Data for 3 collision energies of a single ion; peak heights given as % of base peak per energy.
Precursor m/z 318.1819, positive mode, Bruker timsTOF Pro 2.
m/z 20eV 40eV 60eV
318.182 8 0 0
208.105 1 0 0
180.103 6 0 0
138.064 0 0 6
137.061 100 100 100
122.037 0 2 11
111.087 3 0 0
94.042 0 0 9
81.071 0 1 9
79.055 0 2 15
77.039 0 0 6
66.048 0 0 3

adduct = [M+H]+
fragments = 137.061 C8H9O2+, 122.037 C5H4N3O+, 79.055 C6H7+
formula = C17H23N3O3
smiles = c1(C(C)NC(=O)c2oc(CC)cc2C)nc(C2CCCC2)no1
